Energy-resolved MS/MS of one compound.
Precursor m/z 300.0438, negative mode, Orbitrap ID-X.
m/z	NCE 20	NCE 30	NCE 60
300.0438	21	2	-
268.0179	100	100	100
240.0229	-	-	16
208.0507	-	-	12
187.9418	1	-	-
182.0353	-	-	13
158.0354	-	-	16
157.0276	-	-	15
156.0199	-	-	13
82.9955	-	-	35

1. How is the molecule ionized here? [M-H]-
2. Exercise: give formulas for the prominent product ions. 268.0179 C13H6N3O2S-, 240.0229 C12H6N3OS-, 158.0354 C8H4N3O-, 157.0276 C8H3N3O-, 156.0199 C8H2N3O-, 82.9955 C4H3S-
3. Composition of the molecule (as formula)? C14H11N3O3S
4. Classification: Organoheterocyclic compounds > Benzimidazoles
5. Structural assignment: COC(=O)Nc1nc2ccc(C(=O)c3cccs3)cc2[nH]1
6. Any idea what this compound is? nocodazole
